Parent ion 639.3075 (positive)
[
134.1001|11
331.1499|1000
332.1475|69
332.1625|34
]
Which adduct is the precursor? [2M+Na]+. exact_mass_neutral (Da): 308.1597. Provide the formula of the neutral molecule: C13H20N6O3. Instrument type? Bruker timsTOF Pro 2. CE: 20/40/60 eV combined. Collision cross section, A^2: 249.5.
